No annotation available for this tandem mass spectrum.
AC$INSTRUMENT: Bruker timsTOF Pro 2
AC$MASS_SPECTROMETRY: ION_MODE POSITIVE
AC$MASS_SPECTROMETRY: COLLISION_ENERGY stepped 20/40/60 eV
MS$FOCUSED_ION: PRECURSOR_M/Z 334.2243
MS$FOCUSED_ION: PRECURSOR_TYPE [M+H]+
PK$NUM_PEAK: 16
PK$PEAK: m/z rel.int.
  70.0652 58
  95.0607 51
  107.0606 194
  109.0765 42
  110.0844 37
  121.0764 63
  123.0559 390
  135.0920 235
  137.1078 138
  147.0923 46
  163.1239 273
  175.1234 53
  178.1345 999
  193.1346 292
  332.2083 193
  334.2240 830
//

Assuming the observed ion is [M+H]+, M is 334.2243 - 1.0073 = 333.2170 Da.
10 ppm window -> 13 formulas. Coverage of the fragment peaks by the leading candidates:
C17H27N5O2 +1.6 ppm, 100%
C15H26F3N5 +9.0 ppm, 74%
C12H25F2N9 -9.2 ppm, 68%
m/z 193.1346 is explained by C17H27N5O2 as C11H17N2O+; no subformula of C15H26F3N5 matches it.
Going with C17H27N5O2 here - most fragments fit it, +1.6 ppm off, RDBE 7.
Assigned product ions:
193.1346 C11H17N2O+, loss of C6H11N3O
178.1345 C10H16N3+, loss of C7H12N2O2
163.1239 C10H15N2+, loss of C7H13N3O2
137.1078 C8H13N2+, loss of C9H15N3O2
135.0920 C8H11N2+, loss of C9H17N3O2
123.0559 C6H7N2O+, loss of C11H21N3O
107.0606 C6H7N2+, loss of C11H21N3O2
Confirmed: Cn1nccc1C1CCN(CC(=O)N2CCCC(C(N)=O)C2)CC1 (C17H27N5O2).
